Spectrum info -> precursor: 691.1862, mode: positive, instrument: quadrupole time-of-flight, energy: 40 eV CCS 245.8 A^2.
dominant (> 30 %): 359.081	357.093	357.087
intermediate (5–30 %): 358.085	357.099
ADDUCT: [2M+Na]+
NEUTRAL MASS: 334.0987
FORMULA: C16H18N2O4S
